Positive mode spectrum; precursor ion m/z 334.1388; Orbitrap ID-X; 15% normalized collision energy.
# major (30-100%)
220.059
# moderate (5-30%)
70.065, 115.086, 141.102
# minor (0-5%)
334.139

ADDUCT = [M+H]+
NEUTRAL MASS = 333.1311
PRECURSOR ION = C17H21FN3OS+
FRAGMENTS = 220.059 C12H11FNS+, 141.102 C7H13N2O+, 115.086 C5H11N2O+, 70.065 C4H8N+
DIAGNOSTIC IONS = 70.065 = pyrrolinium (proline/pyrrolidine immonium)
FORMULA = C17H20FN3OS
RDBE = 9
GROUPS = amide; secondary amine; benzene ring; pyrrolidine; thiazole; aryl fluoride
SMILES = Cc1nc(-c2ccc(F)cc2)sc1C(C)NC(=O)C1CCCN1
